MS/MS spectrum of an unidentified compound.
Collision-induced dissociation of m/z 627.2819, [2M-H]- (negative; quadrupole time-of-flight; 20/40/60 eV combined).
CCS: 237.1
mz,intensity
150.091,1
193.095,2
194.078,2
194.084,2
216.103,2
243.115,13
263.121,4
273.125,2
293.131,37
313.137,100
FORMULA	C15H20F2N2O3
SMILES	CC(C)Cc1cc(C(=O)N2CC(F)(F)CC2CO)cc(O)n1
NAME	4-[4,4-difluoro-2-(hydroxymethyl)pyrrolidine-1-carbonyl]-6-(2-methylpropyl)pyridin-2-ol
